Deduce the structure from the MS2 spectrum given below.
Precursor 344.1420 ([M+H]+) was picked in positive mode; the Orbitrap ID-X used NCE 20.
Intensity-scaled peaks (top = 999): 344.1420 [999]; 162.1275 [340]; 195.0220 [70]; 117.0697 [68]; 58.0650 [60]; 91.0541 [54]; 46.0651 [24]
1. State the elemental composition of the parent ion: C18H22N3O2S+
2. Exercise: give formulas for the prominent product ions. 195.0220 C8H7N2O2S+; 162.1275 C11H16N+; 117.0697 C9H9+
3. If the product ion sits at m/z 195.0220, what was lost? C10H15N
4. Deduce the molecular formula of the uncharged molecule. C18H21N3O2S
5. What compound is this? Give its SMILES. CN(C)CC(Cc1ccccc1)NS(=O)(=O)c1ccc(C#N)cc1
